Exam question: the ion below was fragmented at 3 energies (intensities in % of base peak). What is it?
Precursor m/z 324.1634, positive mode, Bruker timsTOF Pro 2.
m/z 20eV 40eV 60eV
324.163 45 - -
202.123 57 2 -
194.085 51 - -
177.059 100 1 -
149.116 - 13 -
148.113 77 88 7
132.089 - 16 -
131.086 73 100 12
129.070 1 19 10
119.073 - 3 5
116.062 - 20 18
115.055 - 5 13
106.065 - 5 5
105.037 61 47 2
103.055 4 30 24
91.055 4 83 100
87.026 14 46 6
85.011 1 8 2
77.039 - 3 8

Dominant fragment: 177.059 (C7H13O3S+) at low energy, 91.055 (C7H7+) at high energy.
Q: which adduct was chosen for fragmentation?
[M+H]+
Which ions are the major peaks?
202.123 C13H16NO+, 194.085 C7H16NO3S+, 177.059 C7H13O3S+, 148.113 C10H14N+, 131.086 C10H11+, 129.070 C10H9+, 116.062 C9H8+, 115.055 C9H7+
Which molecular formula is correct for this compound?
C17H25NO3S
Assigned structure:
CC(C)CS(=O)(=O)CCC(=O)NCC1(c2ccccc2)CC1
